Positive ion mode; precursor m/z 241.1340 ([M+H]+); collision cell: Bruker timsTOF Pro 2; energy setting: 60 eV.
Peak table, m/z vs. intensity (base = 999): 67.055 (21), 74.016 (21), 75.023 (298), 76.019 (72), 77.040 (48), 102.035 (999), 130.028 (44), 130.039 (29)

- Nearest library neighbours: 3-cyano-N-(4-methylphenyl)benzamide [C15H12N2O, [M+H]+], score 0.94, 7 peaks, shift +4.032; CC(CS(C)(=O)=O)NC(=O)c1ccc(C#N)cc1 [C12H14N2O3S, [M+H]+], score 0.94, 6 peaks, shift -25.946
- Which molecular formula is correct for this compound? C15H16N2O
- Give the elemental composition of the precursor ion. C15H17N2O+
- Structure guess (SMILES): N#Cc1cccc(C(=O)NC(C2CC2)C2CC2)c1
- Name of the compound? 3-cyano-N-(dicyclopropylmethyl)benzamide
